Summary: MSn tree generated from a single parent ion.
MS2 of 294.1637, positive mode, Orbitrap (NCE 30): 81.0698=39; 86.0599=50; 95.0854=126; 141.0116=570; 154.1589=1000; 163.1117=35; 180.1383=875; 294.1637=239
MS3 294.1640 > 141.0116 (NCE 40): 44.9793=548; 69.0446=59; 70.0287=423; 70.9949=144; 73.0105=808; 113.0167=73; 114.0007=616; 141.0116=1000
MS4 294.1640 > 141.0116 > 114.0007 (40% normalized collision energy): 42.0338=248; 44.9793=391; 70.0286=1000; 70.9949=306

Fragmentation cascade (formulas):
C15H24N3OS+ -(C10H19N)-> C5H5N2OS+ -(CHN)-> C4H4NOS+
Determine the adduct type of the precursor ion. [M+H]+
Provide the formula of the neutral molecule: C15H23N3OS
Top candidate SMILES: Cc1csc(NC(=O)N2CCCC3(CCCCC3)C2)n1
What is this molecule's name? N-(4-methyl-1,3-thiazol-2-yl)-2-azaspiro[5.5]undecane-2-carboxamide
